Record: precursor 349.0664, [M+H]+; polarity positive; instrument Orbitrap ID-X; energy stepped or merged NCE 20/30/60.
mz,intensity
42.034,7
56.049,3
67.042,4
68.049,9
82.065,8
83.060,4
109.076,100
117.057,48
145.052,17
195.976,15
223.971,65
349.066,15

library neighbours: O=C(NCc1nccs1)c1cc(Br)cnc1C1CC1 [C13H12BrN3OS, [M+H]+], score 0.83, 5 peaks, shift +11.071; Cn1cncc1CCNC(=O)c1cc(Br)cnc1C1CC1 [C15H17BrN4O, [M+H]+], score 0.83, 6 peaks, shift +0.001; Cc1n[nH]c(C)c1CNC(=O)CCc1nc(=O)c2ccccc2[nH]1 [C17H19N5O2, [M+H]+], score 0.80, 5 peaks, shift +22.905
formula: C15H17BrN4O
smiles: c1(C(=O)NCCc2cnn(C)c2)cc(Br)cnc1C1CC1
